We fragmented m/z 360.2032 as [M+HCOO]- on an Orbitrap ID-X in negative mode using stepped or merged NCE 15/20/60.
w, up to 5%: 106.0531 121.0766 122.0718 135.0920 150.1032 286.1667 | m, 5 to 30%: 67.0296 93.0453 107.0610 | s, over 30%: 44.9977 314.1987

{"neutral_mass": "315.2059", "formula": "C17H25N5O", "fragments": "314.1987 C17H24N5O-, 286.1667 C15H20N5O-, 122.0718 C6H8N3-, 107.0610 C6H7N2-, 93.0453 C5H5N2-, 67.0296 C3H3N2-", "groups": "alcohol, secondary amine, pyrazole", "smiles": "OC1CC(Cn2cccn2)CC1NCc1cc(C2CCC2)[nH]n1"}
